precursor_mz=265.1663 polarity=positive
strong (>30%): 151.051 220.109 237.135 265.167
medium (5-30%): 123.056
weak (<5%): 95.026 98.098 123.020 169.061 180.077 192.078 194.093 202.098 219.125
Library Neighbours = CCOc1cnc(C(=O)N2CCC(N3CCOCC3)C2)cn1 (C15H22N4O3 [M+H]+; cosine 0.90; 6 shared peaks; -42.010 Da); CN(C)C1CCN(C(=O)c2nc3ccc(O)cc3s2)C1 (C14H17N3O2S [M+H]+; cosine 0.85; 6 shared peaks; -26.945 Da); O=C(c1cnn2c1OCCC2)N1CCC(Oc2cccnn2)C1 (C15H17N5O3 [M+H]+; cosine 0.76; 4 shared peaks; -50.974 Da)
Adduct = [M+H]+
Candidate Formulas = C13H20N4O2 (+1.5 ppm), C10H21FN4O3 (-2.8 ppm), C13H28OS2 (+3.3 ppm); 7 CHNOPSFCl formulas within 10 ppm
Formula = C13H20N4O2
Fragments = 237.135 C11H17N4O2+, 220.109 C11H14N3O2+, 151.051 C7H7N2O2+, 123.056 C6H7N2O+, 123.020 C5H3N2O2+
Neutral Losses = C2H4 (ethylene) to 237.135, C2H7N (dimethylamine or ethylamine) to 220.109
Groups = amide, tertiary amine, pyrrolidine
Smiles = CN(C)C1CCN(C(=O)c2cnc(OCC)cn2)C1
Name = 1-(5-ethoxypyrazine-2-carbonyl)-N,N-dimethylpyrrolidin-3-amine
Instrument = Bruker timsTOF Pro 2
Collision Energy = 20 eV
Ccs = 163.7
